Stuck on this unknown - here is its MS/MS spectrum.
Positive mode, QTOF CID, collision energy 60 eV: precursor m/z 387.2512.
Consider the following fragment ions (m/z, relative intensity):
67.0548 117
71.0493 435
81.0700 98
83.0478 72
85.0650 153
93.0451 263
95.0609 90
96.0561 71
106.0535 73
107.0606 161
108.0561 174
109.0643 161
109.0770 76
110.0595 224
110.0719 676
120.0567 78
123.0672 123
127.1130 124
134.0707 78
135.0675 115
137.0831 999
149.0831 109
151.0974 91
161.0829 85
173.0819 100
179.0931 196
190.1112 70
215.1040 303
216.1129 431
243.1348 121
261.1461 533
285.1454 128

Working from [M+H]+: M = 387.2512 - 1.0073 = 386.2439 Da.
Within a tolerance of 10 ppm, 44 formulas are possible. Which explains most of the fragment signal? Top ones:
C18H35N4O3P -2.0 ppm, 84%
C20H30N6O2 +2.3 ppm, 100%
C20H38N2OS2 +3.5 ppm, 77%
C19H34N2O6 +5.8 ppm, 95%
C15H28F2N10 -7.1 ppm, 80%
C20H30N6O2 (+2.3 ppm, RDBE 9) gives the best fit to the product ions.
Which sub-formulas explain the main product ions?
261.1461 C12H17N6O+, loss of C8H14O
216.1129 C12H14N3O+, loss of C8H17N3O
137.0831 C6H9N4+, loss of C14H22N2O2
110.0719 C5H8N3+, loss of C15H23N3O2
71.0493 C4H7O+, loss of C16H24N6O
Fragment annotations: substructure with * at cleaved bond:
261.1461 *Nc1cc(N2CCOC(c3cnn(C)c3)C2)ncn1
71.0493 *OC(*)C(C)C
Here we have 6-[2-(1-methyl-1H-pyrazol-4-yl)morpholin-4-yl]-N-[2-(propan-2-yl)oxan-3-yl]pyrimidin-4-amine, C20H30N6O2, whose SMILES is CC(C)C1OCCCC1Nc1cc(N2CCOC(c3cnn(C)c3)C2)ncn1.
Stereochemistry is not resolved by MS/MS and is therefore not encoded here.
